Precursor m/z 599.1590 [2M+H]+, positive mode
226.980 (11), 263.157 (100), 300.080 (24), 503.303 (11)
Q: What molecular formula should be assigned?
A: C12H17N3O2S2
Q: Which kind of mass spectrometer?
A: Bruker timsTOF Pro 2
Q: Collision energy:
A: 40 eV
Q: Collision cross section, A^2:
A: 293.8
